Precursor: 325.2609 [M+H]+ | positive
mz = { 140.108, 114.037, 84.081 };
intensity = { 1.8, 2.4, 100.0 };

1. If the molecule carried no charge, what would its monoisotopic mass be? 324.2525
2. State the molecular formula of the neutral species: C17H32N4O2
3. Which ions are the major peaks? 84.081 C5H10N+
4. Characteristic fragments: 84.081 = tetrahydropyridinium (piperidine type)
5. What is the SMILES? CCC(=O)N1CCCCC1C(=O)N1CCN(CCN(C)C)CC1
6. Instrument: Bruker timsTOF Pro 2
7. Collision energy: 60 eV
8. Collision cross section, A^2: 172.3
